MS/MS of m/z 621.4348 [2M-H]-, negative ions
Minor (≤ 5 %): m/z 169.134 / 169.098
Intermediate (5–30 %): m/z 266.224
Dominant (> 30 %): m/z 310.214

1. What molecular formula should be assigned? C16H29N3O3
2. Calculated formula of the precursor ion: C32H57N6O6-
3. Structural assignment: CC1CCCC(NC(=O)CN2CCN(C(C)C(=O)O)CC2)C1
4. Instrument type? Bruker timsTOF Pro 2
5. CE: 60 eV
6. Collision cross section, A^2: 252.0
